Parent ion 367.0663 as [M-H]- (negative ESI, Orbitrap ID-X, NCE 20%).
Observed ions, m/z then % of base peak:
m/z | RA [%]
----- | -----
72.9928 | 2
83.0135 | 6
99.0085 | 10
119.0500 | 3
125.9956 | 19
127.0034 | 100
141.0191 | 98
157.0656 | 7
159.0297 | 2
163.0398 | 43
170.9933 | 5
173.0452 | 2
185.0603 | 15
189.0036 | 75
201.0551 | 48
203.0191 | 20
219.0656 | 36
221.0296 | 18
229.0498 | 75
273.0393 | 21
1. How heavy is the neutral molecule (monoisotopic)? 368.0743
2. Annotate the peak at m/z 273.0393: C14H9O6-
3. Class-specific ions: 163.0398 = coumarate
4. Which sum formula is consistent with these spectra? C16H16O10
5. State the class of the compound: Phenylpropanoids and polyketides > Cinnamic acids and derivatives > Hydroxycinnamic acids and derivatives
6. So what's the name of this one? 3-hydroxy-2-[(E)-3-(4-hydroxyphenyl)prop-2-enoyl]oxy-3-methoxycarbonylpentanedioic acid
7. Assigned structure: COC(=O)C(O)(CC(=O)O)C(OC(=O)C=Cc1ccc(O)cc1)C(=O)O
